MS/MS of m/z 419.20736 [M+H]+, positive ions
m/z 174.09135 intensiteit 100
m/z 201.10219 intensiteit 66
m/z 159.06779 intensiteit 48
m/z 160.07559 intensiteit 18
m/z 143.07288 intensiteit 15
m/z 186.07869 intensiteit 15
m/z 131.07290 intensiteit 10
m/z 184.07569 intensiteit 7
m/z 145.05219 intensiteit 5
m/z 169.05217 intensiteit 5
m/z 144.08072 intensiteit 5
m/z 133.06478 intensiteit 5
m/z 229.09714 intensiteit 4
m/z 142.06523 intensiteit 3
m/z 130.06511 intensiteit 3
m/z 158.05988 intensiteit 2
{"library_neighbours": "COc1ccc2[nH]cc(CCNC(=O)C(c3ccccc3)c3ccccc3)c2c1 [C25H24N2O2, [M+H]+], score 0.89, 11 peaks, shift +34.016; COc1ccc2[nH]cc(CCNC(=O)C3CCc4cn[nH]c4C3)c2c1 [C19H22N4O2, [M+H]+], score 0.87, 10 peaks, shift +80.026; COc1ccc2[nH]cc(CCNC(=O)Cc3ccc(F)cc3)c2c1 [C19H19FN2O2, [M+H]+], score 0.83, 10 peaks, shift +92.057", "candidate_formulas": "C18H33F3O5S (0.0 ppm), C24H26N4O3 (-1.0 ppm), C24H29ClF2N2 (+3.2 ppm); 61 CHNOPSFCl formulas within 5 ppm", "formula": "C24H26N4O3", "fragments": "201.10219 C12H13N2O+, 174.09135 C11H12NO+, 159.06779 C10H9NO+", "smiles": "COc1ccc(-c2n[nH]c(C)c2CC(=O)NCCc2c[nH]c3ccc(OC)cc23)cc1", "instrument": "Orbitrap ID-X", "collision_energy": "NCE 60%"}
